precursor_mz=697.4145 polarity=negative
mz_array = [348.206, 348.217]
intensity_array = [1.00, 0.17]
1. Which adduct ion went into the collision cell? [2M-H]-
2. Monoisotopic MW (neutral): 349.2114
3. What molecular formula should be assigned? C17H27N5O3
4. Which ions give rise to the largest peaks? 348.206 C17H26N5O3-
5. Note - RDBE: 7
6. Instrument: Bruker timsTOF Pro 2
7. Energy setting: 20 eV
8. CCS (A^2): 262.5
